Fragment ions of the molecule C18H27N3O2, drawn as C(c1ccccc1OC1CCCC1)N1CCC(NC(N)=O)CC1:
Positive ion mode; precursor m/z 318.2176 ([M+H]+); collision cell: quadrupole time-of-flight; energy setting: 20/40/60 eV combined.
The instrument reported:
strong (>30%): 318.2182 [C18H28N3O2+] 107.0500 [C7H7O+]
medium (5-30%): 275.2132 [C17H27N2O+] 175.1127 [C12H15O+] 79.0552 [C6H7+] 77.0395 [C6H5+]
Ion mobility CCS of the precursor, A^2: 174.9
